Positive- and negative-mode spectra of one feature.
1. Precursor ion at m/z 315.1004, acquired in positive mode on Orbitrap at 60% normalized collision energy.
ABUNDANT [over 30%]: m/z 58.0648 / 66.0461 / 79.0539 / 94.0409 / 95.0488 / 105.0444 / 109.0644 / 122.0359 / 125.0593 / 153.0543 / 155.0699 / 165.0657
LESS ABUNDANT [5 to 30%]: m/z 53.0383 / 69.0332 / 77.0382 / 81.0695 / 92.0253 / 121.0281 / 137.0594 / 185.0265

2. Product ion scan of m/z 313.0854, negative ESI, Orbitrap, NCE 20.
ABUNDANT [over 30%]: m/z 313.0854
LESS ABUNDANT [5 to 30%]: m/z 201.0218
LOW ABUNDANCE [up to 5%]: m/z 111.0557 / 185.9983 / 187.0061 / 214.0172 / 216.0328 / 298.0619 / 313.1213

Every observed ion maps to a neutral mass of 314.0931 from 315.1004 as [M+H]+, 314.0927 from 313.0854 as [M-H]-.
{"formula": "C13H18N2O5S", "fragments": "from the [M+H]+ precursor, 122.0359 C7H6O2+; 95.0488 C6H7O+; 94.0409 C6H6O+; 79.0539 C6H7+; 58.0648 C3H8N+", "smiles": "c1c(S(=O)(=O)NCC(=O)NC2CC2)ccc(OC)c1OC"}
